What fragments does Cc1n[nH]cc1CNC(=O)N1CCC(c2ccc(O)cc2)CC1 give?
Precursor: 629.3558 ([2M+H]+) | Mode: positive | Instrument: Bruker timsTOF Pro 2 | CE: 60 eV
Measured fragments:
strong (>30%): 204.1026 95.0606 83.0613
medium (5-30%): 233.1296 221.1285 178.1234 176.1060 176.0713 161.0954 139.0869 138.0657
